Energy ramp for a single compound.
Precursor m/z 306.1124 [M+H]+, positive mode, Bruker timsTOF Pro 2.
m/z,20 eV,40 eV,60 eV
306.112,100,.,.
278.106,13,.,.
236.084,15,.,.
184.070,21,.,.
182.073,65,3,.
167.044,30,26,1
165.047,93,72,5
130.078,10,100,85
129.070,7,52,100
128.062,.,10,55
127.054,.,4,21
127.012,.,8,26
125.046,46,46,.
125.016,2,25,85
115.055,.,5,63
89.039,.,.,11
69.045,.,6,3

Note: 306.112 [C14H17ClN5O+] is the top peak at low CE, replaced by 129.070 [C10H9+] once the energy is high.
Elemental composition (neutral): C14H16ClN5O
Annotation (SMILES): O=C(CCc1nn[nH]n1)N1CCCC1c1ccc(Cl)cc1
